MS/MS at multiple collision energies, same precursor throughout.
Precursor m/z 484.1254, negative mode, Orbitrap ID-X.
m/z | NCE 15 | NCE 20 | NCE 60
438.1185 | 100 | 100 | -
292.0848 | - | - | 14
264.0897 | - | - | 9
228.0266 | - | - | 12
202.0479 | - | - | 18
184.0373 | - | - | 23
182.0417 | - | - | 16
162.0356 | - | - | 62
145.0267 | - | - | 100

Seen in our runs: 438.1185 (C21H20ClF3N3O2-) tops the low-energy scan, 145.0267 (C7H4F3-) tops the high-energy scan.
ADDUCT	[M+HCOO]-
FRAGMENTS	438.1185 C21H20ClF3N3O2-, 292.0848 C14H15ClN3O2-, 184.0373 C9H5F3N-, 182.0417 C9H6F2NO-, 162.0356 C9H5FNO-, 145.0267 C7H4F3-
FORMULA	C21H21ClF3N3O2
SMILES	O=C(CNC(=O)c1cccc(C(F)(F)F)c1)NC1CCN(Cc2ccc(Cl)cc2)C1
NAME	CCR2 antagonist 4
